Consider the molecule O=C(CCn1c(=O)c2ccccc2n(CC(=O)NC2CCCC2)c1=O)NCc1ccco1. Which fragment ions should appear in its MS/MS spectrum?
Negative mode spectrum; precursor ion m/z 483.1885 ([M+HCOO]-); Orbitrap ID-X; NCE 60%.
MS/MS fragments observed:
m/e:
41.9980; 44.9976; 132.0447; 145.0399; 161.0347; 175.0503; 201.0295; 242.1288; 243.1129; 268.1081; 286.1187; 312.0980
intensity:
9; 59; 13; 3; 80; 100; 8; 6; 2; 5; 18; 6
